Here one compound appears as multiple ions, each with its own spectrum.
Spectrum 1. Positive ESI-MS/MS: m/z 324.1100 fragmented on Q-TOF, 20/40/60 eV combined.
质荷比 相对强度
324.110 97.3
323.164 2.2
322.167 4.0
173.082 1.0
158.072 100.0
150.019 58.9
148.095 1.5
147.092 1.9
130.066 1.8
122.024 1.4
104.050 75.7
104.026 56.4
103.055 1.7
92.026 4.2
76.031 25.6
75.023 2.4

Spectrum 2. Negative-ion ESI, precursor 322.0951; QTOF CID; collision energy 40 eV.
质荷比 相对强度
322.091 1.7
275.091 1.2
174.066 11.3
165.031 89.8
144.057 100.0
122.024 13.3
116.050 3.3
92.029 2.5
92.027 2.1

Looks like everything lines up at 323.1027 from 324.1100 as [M+H]+; 323.1024 from 322.0951 as [M-H]- neutral.
1. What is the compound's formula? C16H13N5O3
2. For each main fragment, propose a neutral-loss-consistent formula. from the [M+H]+ precursor, 158.072 C9H8N3+; 150.019 C7H4NO3+; 104.050 C7H6N+; 76.031 C6H4+
3. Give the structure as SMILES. O=C(NCc1nc(-c2ccccc2)n[nH]1)c1cccc([N+](=O)[O-])c1
